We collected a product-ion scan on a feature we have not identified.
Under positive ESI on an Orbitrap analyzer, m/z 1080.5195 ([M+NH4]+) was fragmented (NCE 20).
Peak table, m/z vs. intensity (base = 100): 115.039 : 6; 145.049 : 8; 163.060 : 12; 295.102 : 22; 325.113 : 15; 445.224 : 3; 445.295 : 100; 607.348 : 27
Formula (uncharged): C50H78O24
Can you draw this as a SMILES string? CC1CCC2(OC1)OC1CC3C4CCC5CC(OC6OC(CO)C(OC7OC(CO)C(O)C(OC8OCC(O)C(O)C8O)C7OC7OC(CO)C(O)C(O)C7O)C(O)C6O)C(O)CC5(C)C4=CC(=O)C3(C)C1C2C
